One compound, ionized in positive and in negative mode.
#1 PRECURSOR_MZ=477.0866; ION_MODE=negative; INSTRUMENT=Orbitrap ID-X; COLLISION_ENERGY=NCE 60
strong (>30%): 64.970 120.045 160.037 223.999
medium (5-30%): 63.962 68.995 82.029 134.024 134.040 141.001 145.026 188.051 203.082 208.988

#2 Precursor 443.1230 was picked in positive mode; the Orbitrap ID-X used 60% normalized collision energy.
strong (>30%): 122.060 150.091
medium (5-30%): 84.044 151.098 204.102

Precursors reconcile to 442.1172 from 477.0866 as [M+Cl]-; 442.1157 from 443.1230 as [M+H]+.
Question: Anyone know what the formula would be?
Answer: C20H21F3N2O4S
Question: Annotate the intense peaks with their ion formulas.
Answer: from the [M+Cl]- precursor, 82.029 C4H4NO-, 68.995 CF3-, 64.970 HO2S-, 63.962 O2S-
Question: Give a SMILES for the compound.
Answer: CCOc1ccc(N2CC(CNS(=O)(=O)c3ccccc3C(F)(F)F)CC2=O)cc1
